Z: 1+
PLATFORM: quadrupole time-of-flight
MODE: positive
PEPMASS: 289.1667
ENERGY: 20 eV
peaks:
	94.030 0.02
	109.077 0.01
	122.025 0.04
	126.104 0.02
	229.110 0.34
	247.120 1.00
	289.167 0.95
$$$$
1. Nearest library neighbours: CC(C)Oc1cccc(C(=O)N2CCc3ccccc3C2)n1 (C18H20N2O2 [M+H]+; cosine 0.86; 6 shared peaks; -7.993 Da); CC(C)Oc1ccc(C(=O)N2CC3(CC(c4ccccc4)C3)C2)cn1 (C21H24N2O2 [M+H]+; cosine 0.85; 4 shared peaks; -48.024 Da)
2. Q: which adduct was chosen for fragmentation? [M+H]+
3. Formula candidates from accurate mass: C12H21FN4O3 (-1.2 ppm), C7H22ClFN8O (+1.8 ppm), C15H20N4O2 (+2.8 ppm), C10H21ClN8 (+5.7 ppm), C10H18F2N8 (-9.8 ppm); 16 CHNOPSFCl formulas within 10 ppm
4. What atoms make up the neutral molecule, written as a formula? C15H20N4O2
5. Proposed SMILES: Cc1nn(C)c(C)c1NC(=O)c1cccc(OC(C)C)n1
